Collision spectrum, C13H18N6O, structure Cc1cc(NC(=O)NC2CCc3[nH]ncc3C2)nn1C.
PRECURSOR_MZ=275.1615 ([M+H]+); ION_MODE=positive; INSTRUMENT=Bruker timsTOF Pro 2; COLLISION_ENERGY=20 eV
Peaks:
s (over 30%): 121.0768 [C7H9N2+]; 138.0669 [C6H8N3O+]; 138.1034 [C7H12N3+]; 155.0934 [C6H11N4O+]; 275.1620 [C13H19N6O+] | m (5 to 30%): 112.0876 [C5H10N3+]
